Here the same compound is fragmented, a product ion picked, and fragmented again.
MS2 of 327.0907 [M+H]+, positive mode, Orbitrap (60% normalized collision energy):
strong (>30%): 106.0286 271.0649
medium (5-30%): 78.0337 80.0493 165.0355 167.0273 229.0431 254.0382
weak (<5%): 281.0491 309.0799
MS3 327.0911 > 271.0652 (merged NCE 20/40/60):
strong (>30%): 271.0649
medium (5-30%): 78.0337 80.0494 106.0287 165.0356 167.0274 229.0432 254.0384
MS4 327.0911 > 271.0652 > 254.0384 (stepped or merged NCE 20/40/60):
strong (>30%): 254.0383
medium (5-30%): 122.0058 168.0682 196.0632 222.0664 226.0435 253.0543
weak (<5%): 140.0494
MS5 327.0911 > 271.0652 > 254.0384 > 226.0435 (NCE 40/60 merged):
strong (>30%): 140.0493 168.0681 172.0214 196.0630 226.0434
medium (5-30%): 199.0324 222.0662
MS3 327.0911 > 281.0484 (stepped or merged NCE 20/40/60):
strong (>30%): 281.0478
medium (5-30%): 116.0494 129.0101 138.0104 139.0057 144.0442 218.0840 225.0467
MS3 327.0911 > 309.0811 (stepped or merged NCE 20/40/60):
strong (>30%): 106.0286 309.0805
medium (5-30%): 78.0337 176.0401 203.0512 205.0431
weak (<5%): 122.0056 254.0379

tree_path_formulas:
C16H15N4O2S+ -(C3H4O)-> C13H11N4OS+ -(H3N)-> C13H8N3OS+ -(CO)-> C12H8N3S+
C16H15N4O2S+ -(C2H6O)-> C14H9N4OS+
C16H15N4O2S+ -(H2O)-> C16H13N4OS+
Formula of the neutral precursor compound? C16H14N4O2S
What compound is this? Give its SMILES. CCC(=O)Nc1nc2ccc(NC(=O)c3cccnc3)cc2s1
Compound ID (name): N-[2-(propionylamino)-1,3-benzothiazol-6-yl]nicotinamide
